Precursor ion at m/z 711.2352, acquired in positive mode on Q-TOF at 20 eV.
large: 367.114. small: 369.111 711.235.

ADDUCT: [2M+Na]+
NEUTRAL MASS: 344.1228
FORMULA: C15H24N2O3S2
